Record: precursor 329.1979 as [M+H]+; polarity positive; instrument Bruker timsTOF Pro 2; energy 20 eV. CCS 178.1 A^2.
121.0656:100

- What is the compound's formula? C18H24N4O2
- Assign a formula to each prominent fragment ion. 121.0656 C8H9O+
- Functional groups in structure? methoxy; tertiary amine; benzene ring
- Assigned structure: COc1ccc(CN2CCCN(c3nc(C4CC4)no3)CC2)cc1
